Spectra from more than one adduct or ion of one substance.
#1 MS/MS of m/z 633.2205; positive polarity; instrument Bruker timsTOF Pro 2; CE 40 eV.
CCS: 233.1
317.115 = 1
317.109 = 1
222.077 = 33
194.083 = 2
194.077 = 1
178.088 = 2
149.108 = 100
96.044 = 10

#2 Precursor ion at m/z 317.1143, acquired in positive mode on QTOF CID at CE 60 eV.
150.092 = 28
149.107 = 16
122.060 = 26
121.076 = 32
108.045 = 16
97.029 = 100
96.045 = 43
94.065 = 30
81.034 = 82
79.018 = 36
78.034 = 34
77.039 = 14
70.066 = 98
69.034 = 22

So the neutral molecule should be 316.1066 from 633.2205 as [2M+H]+; 316.1070 from 317.1143 as [M+H]+.
Molecular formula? C16H16N2O5. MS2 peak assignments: from the [2M+H]+ precursor, 222.077 C11H12NO4+, 96.044 C5H6NO+. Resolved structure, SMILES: O=C(O)C1CCCN1C(=O)c1ccc(Cn2ccccc2=O)o1. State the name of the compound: 1-{5-[(2-oxo-1,2-dihydropyridin-1-yl)methyl]furan-2-carbonyl}pyrrolidine-2-carboxylic acid.
